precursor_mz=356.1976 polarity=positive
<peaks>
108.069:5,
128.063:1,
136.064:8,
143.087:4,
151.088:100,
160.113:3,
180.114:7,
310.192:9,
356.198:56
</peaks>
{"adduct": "[M+H]+", "neutral_mass": "355.1896", "candidate_formulas": "C13H31ClN5O2P (-0.2 ppm), C20H25N3O3 (+2.1 ppm), C14H30ClN3O5 (+8.2 ppm), C25H25NO (-9.3 ppm); 42 CHNOPSFCl formulas within 10 ppm", "formula": "C20H25N3O3", "smiles": "CC(C)c1cc(C(=O)N2CCC(C(=O)O)(c3ccccc3)CC2)nn1C", "instrument": "Bruker timsTOF Pro 2", "collision_energy": "stepped 20/40/60 eV", "ccs": "191.0"}
